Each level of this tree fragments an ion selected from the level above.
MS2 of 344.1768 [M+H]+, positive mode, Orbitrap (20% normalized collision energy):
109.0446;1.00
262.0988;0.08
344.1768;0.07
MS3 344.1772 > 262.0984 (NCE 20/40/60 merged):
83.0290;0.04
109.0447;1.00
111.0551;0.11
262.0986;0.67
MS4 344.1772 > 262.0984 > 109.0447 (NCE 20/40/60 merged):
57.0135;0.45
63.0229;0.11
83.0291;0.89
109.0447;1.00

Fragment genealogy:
C19H23FN3O2+ -(C6H10)-> C13H13FN3O2+ -(C6H7N3O2)-> C7H6F+
Question: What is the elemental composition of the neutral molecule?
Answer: C19H22FN3O2
Question: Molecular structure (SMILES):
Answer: Cn1nc(C(=O)N(Cc2ccccc2F)C2CCCCC2)ccc1=O
